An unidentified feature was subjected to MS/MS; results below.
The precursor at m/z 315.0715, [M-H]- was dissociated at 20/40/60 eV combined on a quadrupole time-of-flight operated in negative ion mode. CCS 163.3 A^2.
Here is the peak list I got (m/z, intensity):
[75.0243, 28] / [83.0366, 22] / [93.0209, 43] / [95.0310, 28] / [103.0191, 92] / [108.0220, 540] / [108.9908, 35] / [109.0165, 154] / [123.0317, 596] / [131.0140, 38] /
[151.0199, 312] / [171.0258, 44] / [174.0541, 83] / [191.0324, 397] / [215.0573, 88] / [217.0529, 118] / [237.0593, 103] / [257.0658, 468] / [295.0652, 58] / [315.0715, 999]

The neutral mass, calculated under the [M-H]- assumption, is 315.0715 + 1.0073 = 316.0788 Da.
Accurate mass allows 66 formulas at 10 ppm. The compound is C12H11F3N4O3 (+1.4 ppm, 8 rings plus double bonds).
Consistent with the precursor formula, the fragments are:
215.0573 C10H7N4O2-, loss of C2H3F3O
191.0324 C8H6F3O2-, loss of C4H4N4O
151.0199 C8H4FO2-, loss of C4H6F2N4O
123.0317 C4H3N4O-, loss of C8H7F3O2
103.0191 C7H3O-, loss of C5H7F3N4O2
Give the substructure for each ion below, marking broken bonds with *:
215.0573 *c1ccccc1OCC(=O)Nc1nnc[nH]1
191.0324 *Oc1ccccc1OCC(F)(F)F
123.0317 *CC(=O)Nc1nnc[nH]1
Compound: O=C(COc1ccccc1OCC(F)(F)F)Nc1nnc[nH]1; Formula: C12H11F3N4O3
